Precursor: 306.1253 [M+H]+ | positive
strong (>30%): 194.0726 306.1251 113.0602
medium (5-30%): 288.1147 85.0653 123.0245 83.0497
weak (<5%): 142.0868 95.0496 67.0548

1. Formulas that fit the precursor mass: C15H16FN3O3 (+1.5 ppm), C12H21Cl2N5 (+2.0 ppm), C12H20FN3O3S (-9.6 ppm); 41 CHNOPSFCl formulas within 10 ppm
2. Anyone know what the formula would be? C15H16FN3O3
3. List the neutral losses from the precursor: H2O (water) to 288.1147
4. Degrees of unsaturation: 9
5. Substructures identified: amide; benzene ring; aryl fluoride
6. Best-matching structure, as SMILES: CC1CC(C(=O)NCc2noc(-c3ccccc3F)n2)CO1
7. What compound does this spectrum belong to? N-{[5-(2-fluorophenyl)-1,2,4-oxadiazol-3-yl]methyl}-5-methyloxolane-3-carboxamide
8. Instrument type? Bruker timsTOF Pro 2
9. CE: 20 eV
10. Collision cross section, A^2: 168.0
